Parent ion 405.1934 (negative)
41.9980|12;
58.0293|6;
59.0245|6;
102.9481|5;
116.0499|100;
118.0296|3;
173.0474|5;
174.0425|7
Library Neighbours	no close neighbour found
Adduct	[M-H]-
Formula	C23H26N4O3
Diagnostic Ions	41.9980 = cyanate
Smiles	CCOc1ccc(N2CC(NC(=O)NCCn3ccc4ccccc43)CC2=O)cc1
Instrument	Orbitrap ID-X
Collision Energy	NCE 60
